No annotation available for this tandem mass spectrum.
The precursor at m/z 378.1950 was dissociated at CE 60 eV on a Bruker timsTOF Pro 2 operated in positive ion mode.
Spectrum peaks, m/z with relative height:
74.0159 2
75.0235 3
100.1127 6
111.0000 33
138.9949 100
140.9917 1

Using [M+H]+, the arithmetic 378.1950 - 1.0073 gives 377.1877 Da for M.
Formula: C20H28ClN3O2, +1.9 ppm, RDBE 8 (one of 57 candidates at 10 ppm).
Candidate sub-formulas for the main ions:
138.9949 C7H4ClO+, loss of C13H25N3O
111.0000 C6H4Cl+, loss of C14H25N3O2
100.1127 C6H14N+, loss of C14H15ClN2O2
75.0235 C6H3+, loss of C14H26ClN3O2
Proposed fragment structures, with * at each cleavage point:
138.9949 *C(=O)c1ccccc1Cl
111.0000 *c1ccccc1Cl
100.1127 *NCC(*)(CC)CC
75.0235 *c1ccccc1*
What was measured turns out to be CCC1(CC)CNC(=O)C1NC1CCN(C(=O)c2ccccc2Cl)CC1, i.e. C20H28ClN3O2.
